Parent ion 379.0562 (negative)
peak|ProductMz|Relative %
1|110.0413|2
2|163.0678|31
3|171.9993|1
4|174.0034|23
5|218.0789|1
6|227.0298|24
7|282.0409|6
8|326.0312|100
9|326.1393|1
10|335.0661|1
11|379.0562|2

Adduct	[M-H]-
Candidate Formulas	C17H14F2N2O4S (-2.0 ppm), C10H20ClF2N4O3PS (-4.1 ppm), C12H12N8O5S (-4.4 ppm), C11H13FN4O10 (+5.0 ppm), C13H20ClF3O5S (-9.8 ppm); 191 CHNOPSFCl formulas within 10 ppm
Formula	C17H14F2N2O4S
Fragments	326.0312 C14H10F2NO4S-, 227.0298 C9H8FN2O2S-, 163.0678 C9H8FN2-
Smiles	Cc1c(F)cc(C(=O)O)cc1S(=O)(=O)N(CCC#N)c1ccc(F)cc1
Instrument	Bruker timsTOF Pro 2
Collision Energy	20 eV
Ccs	182.7
